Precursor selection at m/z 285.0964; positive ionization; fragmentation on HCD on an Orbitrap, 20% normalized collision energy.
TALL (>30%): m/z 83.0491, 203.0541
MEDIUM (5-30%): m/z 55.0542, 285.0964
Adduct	[M+H]+
Neutral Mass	284.0885
Precursor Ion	C12H12F3N4O+
Formula	C12H11F3N4O
Groups	amide; pyridine; pyrazole; trifluoromethyl
Smiles	CC1CC1C(=O)Nc1n[nH]c2nc(C(F)(F)F)ccc12
